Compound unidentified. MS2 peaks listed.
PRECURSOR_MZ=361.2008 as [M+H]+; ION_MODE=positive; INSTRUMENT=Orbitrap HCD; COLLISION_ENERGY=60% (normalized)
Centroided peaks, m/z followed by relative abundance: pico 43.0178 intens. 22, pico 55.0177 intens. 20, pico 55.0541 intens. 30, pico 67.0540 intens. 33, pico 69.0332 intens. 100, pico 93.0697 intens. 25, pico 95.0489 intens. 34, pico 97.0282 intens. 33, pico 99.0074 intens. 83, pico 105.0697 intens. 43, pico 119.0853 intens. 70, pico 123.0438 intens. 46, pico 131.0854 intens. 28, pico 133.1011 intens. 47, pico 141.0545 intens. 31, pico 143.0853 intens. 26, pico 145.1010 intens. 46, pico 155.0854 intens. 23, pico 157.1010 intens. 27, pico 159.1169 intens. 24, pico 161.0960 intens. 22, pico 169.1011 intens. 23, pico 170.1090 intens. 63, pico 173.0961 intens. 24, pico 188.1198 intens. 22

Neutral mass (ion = [M+H]+): 361.2008 - 1.0073 = 360.1935 Da.
Even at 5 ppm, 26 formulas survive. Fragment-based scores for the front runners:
C21H28O5 -0.4 ppm, 100%
C15H29N4O4P +2.4 ppm, 87%
C14H25FN6O4 +3.9 ppm, 87%
C22H24N4O -4.1 ppm, 80%
Looks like C21H28O5 is the answer: fragments fit, -0.4 ppm, RDBE 8.
Main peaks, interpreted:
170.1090 C13H14+, loss of C8H15O5
145.1010 C11H13+, loss of C10H16O5
133.1011 C10H13+, loss of C11H16O5
123.0438 C7H7O2+, loss of C14H22O3
119.0853 C9H11+, loss of C12H18O5
99.0074 C4H3O3+, loss of C17H26O2
69.0332 C4H5O+, loss of C17H24O4
Interpreted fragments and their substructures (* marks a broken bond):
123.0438 *CC1=C(*)OC(C)CC1=O
69.0332 *C(=O)CC(*)C
State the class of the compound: Organoheterocyclic compounds > Naphthopyrans
Record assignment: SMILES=CC12CCC3C(C)(C)C4OC4C(=O)C3(C)C1CC1=C(OC(C)CC1=O)O2; formula=C21H28O5
